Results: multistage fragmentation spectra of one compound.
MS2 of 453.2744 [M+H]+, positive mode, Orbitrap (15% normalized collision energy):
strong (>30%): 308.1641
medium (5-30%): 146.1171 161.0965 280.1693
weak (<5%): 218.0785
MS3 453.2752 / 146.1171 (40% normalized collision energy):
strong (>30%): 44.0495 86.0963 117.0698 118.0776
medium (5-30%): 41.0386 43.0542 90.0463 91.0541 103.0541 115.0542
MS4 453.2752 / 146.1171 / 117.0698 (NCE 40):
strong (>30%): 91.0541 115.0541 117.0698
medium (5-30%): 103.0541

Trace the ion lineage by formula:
C27H37N2O4+, minus C20H21NO2 gives C7H16NO2+
What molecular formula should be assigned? C27H36N2O4
Deduced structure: c1(C(=O)NC(Cc2ccccc2)C(=O)NC(CC(C)C)C(=O)OC)ccc(C(C)(C)C)cc1
